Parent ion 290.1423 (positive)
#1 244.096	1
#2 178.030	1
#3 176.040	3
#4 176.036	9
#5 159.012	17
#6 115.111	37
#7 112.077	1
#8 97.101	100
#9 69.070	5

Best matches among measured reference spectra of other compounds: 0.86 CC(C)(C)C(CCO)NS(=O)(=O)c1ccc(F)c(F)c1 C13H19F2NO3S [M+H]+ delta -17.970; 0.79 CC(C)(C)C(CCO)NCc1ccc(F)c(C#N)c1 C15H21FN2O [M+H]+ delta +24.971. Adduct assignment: [M+H]+. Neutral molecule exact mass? 289.1348. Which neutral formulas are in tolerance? C13H23NO4S (+0.8 ppm), C14H19N5S (-3.8 ppm), C10H21F2NO6 (+4.6 ppm), C10H22ClF2N3O2 (-6.4 ppm), C13H20FNO5 (+8.6 ppm); 19 CHNOPSFCl formulas within 10 ppm. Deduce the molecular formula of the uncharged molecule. C13H23NO4S. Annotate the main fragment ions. 159.012 C6H7O3S+, 115.111 C7H15O+, 97.101 C7H13+, 69.070 C5H9+. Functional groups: alcohol, sulfonamide, furan. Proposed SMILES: O=S(=O)(NC(CCO)C(C)(C)C)c1cc(C)oc1C. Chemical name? N-(1-hydroxy-4,4-dimethylpentan-3-yl)-2,5-dimethylfuran-3-sulfonamide. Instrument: Bruker timsTOF Pro 2. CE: 20 eV. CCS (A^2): 161.4.
